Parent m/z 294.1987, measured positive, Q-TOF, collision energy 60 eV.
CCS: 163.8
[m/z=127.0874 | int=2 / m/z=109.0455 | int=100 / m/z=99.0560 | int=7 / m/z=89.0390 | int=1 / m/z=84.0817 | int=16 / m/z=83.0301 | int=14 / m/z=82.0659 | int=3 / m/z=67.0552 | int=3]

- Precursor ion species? [M+H]+
- Possible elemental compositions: C13H25F2N3O2 (-0.2 ppm), C18H28ClN (+1.4 ppm), C16H24FN3O (+3.7 ppm), C13H28FN3OS (-7.8 ppm); 10 CHNOPSFCl formulas within 10 ppm
- What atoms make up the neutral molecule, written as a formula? C16H24FN3O
- Putative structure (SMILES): CC(CCc1ccccc1F)NC1CCN(C(N)=O)CC1
